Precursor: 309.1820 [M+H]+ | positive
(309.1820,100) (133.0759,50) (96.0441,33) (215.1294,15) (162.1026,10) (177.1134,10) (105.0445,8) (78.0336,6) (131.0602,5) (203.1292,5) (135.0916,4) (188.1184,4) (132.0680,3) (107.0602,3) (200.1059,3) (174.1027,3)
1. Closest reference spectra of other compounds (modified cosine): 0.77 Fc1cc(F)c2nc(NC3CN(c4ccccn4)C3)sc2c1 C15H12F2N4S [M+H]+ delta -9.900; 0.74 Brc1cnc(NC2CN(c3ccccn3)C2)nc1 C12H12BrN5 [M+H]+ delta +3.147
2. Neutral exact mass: 308.1749
3. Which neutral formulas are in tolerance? C9H21F5N6 (-0.2 ppm), C17H20N6 (-0.7 ppm), C14H26F2N2OS (+4.3 ppm); 12 CHNOPSFCl formulas within 5 ppm
4. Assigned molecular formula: C17H20N6
5. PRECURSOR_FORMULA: C17H21N6+
6. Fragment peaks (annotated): 215.1294 C12H15N4+; 162.1026 C9H12N3+; 133.0759 C8H9N2+
7. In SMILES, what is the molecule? Cc1cc(N(C)C2CN(c3ccccn3)C2)n2nc(C)cc2n1
8. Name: N-{2,5-dimethylpyrazolo[1,5-a]pyrimidin-7-yl}-N-methyl-1-(pyridin-2-yl)azetidin-3-amine
9. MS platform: Orbitrap ID-X
10. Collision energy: NCE 20/45/60 merged
